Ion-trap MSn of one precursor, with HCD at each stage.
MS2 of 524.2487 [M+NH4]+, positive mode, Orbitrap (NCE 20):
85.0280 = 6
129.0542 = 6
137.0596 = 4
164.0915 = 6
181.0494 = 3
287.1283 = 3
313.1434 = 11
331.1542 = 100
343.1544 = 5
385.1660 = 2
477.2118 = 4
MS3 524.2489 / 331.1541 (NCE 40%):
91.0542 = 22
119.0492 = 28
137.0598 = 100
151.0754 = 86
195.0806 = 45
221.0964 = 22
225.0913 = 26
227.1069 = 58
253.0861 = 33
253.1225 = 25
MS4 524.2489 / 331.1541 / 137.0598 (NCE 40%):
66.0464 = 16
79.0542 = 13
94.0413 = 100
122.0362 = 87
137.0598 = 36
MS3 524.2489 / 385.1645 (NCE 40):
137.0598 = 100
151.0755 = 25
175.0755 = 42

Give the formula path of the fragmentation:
C26H38NO10+, minus C7H15NO5 gives C19H23O5+, minus C11H14O3 gives C8H9O2+
C26H38NO10+, minus C4H13NO4 gives C22H25O6+
Which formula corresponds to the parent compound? C26H34O10. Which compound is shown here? Icariside E4. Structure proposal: COc1cc(C2Oc3c(OC)cc(CCCO)cc3C2CO)ccc1OC1OC(C)C(O)C(O)C1O. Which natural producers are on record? Acer truncatum, Acer saccharum.
